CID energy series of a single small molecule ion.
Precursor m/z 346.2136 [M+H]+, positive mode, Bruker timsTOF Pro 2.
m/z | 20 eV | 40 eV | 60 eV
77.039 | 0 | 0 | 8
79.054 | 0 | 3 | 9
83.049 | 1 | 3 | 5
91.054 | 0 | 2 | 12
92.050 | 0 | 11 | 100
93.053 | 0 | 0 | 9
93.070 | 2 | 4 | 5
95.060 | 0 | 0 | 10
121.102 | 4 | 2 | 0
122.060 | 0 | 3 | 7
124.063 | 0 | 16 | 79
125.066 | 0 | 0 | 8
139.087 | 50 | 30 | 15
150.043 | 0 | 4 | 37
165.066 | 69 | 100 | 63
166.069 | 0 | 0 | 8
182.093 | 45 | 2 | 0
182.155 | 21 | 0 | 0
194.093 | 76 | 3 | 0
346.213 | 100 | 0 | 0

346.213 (C19H28N3O3+) dominates at low energy and 92.050 (C6H6N+) at high energy.
{"fragments": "194.093 C9H12N3O2+; 182.155 C11H20NO+; 182.093 C8H12N3O2+; 165.066 C8H9N2O2+; 150.043 C7H6N2O2+; 139.087 C7H11N2O+; 124.063 C6H8N2O+; 92.050 C6H6N+", "formula": "C19H27N3O3", "smiles": "COc1ccc(C)nc1NC(=O)N1CC2(CCC2)C1C1CCOCC1", "name": "N-(3-methoxy-6-methylpyridin-2-yl)-1-(oxan-4-yl)-2-azaspiro[3.3]heptane-2-carboxamide"}
